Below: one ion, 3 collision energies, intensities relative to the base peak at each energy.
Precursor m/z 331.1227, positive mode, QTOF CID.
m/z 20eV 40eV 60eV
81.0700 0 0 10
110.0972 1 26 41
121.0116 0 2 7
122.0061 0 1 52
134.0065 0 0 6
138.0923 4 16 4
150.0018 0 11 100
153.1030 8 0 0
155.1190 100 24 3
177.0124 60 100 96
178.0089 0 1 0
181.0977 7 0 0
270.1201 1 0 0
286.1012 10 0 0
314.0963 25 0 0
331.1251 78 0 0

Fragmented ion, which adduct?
[M+H]+
Product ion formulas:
314.0963 C16H16N3O2S+, 177.0124 C8H5N2OS+, 155.1190 C8H15N2O+, 138.0923 C8H12NO+, 110.0972 C7H12N+
Which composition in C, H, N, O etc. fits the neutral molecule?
C16H18N4O2S
Deduced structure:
NC(=O)C12CCCC1CN(C(=O)c1c[nH]nc1-c1ccsc1)C2
